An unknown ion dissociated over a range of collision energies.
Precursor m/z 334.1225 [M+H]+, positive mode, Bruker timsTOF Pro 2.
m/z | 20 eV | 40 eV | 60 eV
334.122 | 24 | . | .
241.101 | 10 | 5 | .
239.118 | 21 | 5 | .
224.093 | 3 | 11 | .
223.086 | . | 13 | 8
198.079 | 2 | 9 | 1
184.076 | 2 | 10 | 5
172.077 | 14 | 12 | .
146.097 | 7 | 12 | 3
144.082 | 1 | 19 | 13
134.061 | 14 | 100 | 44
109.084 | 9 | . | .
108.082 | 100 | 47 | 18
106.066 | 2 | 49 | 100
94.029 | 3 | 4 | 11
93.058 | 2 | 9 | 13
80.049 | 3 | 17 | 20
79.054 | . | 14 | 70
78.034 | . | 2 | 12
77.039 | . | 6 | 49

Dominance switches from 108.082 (C7H10N+) to 106.066 (C7H8N+) across the collision energy range.
1. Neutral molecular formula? C16H19N3O3S
2. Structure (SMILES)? CNS(=O)(=O)c1ccc(C)c(NC(=O)c2cccn2C2CC2)c1
3. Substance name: 1-cyclopropyl-N-[2-methyl-5-(methylsulfamoyl)phenyl]-1H-pyrrole-2-carboxamide
